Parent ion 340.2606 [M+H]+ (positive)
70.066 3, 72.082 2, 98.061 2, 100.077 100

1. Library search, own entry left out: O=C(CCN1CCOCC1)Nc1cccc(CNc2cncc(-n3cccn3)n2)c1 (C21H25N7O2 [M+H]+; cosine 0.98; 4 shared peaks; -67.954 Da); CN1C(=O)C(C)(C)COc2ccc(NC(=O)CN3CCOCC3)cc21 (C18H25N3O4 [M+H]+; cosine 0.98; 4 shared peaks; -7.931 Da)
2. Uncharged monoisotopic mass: 339.2522
3. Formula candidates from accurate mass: C18H33N3O3 (+3.3 ppm), C16H35F2N3S (+4.0 ppm), C13H31F2N7O (-7.3 ppm), C11H30FN9O2 (+7.9 ppm), C15H35ClFN5 (-9.4 ppm); 13 CHNOPSFCl formulas within 10 ppm
4. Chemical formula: C18H33N3O3
5. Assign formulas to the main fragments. 100.077 C5H10NO+; 70.066 C4H8N+
6. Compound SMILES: CC1CCC(O)(CN2CCN(C(=O)CN3CCOCC3)CC2)CC1
7. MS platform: Bruker timsTOF Pro 2
8. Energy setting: 60 eV
9. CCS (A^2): 193.9
